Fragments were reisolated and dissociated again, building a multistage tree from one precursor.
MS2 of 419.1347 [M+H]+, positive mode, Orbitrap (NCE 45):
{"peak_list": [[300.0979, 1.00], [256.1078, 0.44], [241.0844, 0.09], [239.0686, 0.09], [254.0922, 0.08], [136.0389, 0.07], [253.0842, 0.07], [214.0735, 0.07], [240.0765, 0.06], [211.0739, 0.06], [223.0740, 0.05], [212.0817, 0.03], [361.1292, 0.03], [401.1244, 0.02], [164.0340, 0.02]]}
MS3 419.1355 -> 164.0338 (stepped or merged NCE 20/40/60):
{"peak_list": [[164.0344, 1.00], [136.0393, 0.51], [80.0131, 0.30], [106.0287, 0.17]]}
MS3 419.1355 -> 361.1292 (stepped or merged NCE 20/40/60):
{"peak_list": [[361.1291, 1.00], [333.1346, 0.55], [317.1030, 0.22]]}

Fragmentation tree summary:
C22H19N4O5+ -(C14H13N3O2)-> C8H6NO3+
C22H19N4O5+ -(C2H2O2)-> C20H17N4O3+
{"formula": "C22H18N4O5", "smiles": "COc1ccc(-c2ccnc3cc(C(=O)Nc4ccc5c(c4)OCO5)nn23)cc1OC", "name": "N-(2H-1,3-BENZODIOXOL-5-YL)-7-(3,4-DIMETHOXYPHENYL)PYRAZOLO[1,5-A]PYRIMIDINE-2-CARBOXAMIDE"}
